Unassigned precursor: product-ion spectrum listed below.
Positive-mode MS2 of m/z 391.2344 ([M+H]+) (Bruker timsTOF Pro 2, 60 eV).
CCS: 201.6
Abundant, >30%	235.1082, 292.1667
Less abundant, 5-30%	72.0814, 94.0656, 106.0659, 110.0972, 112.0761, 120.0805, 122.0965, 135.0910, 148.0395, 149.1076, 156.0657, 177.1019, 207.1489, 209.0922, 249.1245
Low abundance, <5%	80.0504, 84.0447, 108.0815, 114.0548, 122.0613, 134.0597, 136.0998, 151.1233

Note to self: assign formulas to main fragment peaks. 292.1667 C15H22N3O3+; 235.1082 C12H15N2O3+; 148.0395 C8H6NO2+; 122.0965 C8H12N+; 110.0972 C7H12N+. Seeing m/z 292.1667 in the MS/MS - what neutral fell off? C5H9NO. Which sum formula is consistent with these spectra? C20H30N4O4. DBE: 8. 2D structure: CC(C)N1CCC(N2CCC(c3ncc(C(=O)N4CCOCC4)o3)CC2)C1=O.
